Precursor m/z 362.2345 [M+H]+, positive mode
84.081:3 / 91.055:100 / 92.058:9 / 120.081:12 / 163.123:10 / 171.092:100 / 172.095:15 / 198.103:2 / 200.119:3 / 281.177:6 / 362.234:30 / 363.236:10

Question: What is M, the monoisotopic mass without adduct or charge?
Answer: 361.2266
Question: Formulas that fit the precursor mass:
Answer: C22H27N5 (+1.6 ppm), C18H32FNO5 (+2.1 ppm), C21H31NO4 (+5.3 ppm), C17H33FN3O2P (-6.1 ppm), C11H29F2N7O4 (+6.4 ppm); 23 CHNOPSFCl formulas within 10 ppm
Question: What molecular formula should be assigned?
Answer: C22H27N5
Question: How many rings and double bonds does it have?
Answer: 12
Question: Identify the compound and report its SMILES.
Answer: CN1CCC(CNCc2cnn(Cc3ccccc3)c2)C1c1cccnc1
Question: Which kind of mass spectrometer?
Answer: Bruker timsTOF Pro 2
Question: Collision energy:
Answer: 20/40/60 eV combined
Question: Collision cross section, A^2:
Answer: 181.2
